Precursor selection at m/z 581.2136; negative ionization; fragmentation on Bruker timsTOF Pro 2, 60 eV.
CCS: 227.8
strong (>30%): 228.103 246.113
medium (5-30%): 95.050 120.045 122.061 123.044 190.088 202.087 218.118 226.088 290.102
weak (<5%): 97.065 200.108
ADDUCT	[2M-H]-
FORMULA	C15H17NO5
GROUPS	carboxylic acid; amide; furan
SMILES	C(=O)(C1CC2CCC1O2)N1CCc2occc2C1C(=O)O
